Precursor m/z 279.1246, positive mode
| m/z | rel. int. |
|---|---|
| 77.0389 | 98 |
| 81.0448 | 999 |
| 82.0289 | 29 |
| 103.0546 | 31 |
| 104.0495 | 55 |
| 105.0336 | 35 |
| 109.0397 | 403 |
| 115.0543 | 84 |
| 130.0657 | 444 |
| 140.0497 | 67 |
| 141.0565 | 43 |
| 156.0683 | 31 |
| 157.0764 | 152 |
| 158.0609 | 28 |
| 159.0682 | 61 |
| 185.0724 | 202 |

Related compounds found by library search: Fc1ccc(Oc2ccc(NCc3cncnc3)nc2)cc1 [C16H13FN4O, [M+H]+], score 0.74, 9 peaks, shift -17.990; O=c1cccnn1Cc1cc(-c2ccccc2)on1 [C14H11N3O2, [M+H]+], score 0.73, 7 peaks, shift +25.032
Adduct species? [M+H]+
Predicted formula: C16H14N4O
double_bond_equivalents: 12
Connectivity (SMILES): c1ccc(Oc2ccc(NCc3cncnc3)nc2)cc1
Instrument: Bruker timsTOF Pro 2
Energy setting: 60 eV
CCS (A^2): 170.3
